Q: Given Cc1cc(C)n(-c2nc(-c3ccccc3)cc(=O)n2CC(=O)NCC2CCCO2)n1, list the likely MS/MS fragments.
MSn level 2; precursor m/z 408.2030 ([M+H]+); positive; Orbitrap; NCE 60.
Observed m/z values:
109.0758/100|267.1239/57 C15H15N4O+|97.0758/54 C5H9N2+|171.0552/39 C10H7N2O+|44.0495/25 C2H6N+|84.0806/14 C5H10N+|279.1240/11 C16H15N4O+|100.0391/10 C4H6NO2+|67.0541/9 C5H7+|70.0649/8 C4H8N+|103.0540/7|86.0962/5 C5H12N+
